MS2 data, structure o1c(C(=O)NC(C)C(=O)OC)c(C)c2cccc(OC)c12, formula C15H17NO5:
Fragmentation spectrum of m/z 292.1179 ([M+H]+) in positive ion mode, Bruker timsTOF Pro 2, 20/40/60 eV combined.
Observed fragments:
major, above 30% of base peak: 189.056
moderate, 5-30%: 133.066,232.098,103.055,118.042
minor, below 5%: 90.047,174.032,77.039,246.113,89.039
Collision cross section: 167.0
